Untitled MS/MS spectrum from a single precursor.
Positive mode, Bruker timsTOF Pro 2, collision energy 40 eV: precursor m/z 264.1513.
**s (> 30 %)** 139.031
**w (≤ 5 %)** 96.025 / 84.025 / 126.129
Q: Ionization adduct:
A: [M+H]+
Q: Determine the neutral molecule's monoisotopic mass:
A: 263.1434
Q: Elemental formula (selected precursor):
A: C14H19FN3O+
Q: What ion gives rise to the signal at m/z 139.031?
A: C6H4FN2O+
Q: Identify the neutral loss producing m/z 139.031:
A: C8H15N
Q: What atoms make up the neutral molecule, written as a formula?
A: C14H18FN3O
Q: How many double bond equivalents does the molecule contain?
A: 7
Q: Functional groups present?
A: urea, pyridine, aryl fluoride
Q: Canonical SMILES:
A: O=C(Nc1cncc(F)c1)N1CC2(CCCCC2)C1
